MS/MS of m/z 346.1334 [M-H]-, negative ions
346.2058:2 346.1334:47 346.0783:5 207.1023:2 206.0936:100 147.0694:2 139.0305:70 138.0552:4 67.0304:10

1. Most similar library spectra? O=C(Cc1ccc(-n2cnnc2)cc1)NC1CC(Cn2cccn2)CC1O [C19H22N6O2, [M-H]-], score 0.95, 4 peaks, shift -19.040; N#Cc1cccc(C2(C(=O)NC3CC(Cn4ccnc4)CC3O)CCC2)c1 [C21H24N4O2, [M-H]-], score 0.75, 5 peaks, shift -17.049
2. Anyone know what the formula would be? C18H22ClN3O2
3. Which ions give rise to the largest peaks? 206.0936 C10H12N3O2-, 138.0552 C7H8NO2-, 67.0304 C3H3N2-
4. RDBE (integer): 9
5. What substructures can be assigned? amide, alcohol, benzene ring, pyrazole, aryl chloride
6. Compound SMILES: Cc1ccc(CC(=O)NC2CC(Cn3cccn3)CC2O)c(Cl)c1
7. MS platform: Bruker timsTOF Pro 2
8. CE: stepped 20/40/60 eV
9. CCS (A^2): 184.1
